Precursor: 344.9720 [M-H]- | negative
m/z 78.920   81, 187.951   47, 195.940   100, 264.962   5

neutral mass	345.9787
formula	C12H12BrFN2O2S
fragments	195.940 C7H3BrNO-; 187.951 C6H4BrFN-; 78.920 Br-
smiles	O=C(Nc1cc(Br)ccc1F)C(=O)N1CCSCC1
instrument	Bruker timsTOF Pro 2
collision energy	40 eV
ccs	168.8
